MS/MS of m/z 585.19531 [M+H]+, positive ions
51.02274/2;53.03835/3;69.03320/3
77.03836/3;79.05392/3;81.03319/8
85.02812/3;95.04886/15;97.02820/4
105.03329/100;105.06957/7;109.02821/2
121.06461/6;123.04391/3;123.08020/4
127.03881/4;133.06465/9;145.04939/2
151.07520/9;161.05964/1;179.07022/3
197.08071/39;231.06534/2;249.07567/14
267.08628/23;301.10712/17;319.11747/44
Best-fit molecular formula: C30H32O12
Fragment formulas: 319.11747 C17H19O6+, 301.10712 C17H17O5+, 267.08628 C13H15O6+, 197.08071 C10H13O4+, 105.03329 C7H5O+
Report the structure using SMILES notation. C1(OC23CC4C(O)CC2(C)OC(=O)C43COC(=O)c2ccccc2)OC(COC(=O)c2ccccc2)C(O)C(O)C1O
State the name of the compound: Benzoylalbiflorin
Identify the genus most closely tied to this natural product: Paeonia
Which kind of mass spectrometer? Orbitrap ID-X
Collision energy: NCE 15/20/60 merged
